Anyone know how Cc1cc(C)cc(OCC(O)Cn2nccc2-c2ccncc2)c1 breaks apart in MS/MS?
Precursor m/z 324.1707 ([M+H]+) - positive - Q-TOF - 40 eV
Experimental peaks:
peaks <- data.frame(mz = c(146.072, 158.072, 159.079, 186.103, 202.098, 324.172),
  intensity = c(3, 100, 33, 24, 7, 9),
  annotation = c("C8H8N3+", "C9H8N3+", "C11H11O+", "C11H12N3+", "C11H12N3O+", "C19H22N3O2+"))
CCS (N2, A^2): 178.2
